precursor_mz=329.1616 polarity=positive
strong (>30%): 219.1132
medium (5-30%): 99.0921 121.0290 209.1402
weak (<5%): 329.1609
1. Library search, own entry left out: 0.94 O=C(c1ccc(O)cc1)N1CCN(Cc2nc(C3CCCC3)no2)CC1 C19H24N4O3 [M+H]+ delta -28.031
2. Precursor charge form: [M+H]+
3. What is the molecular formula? C17H20N4O3
4. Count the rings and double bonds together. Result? 10
5. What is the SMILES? O=C(c1ccc(O)cc1)N1CCN(Cc2nc(C3CC3)no2)CC1
6. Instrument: Bruker timsTOF Pro 2
7. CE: 20 eV
8. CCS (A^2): 185.9
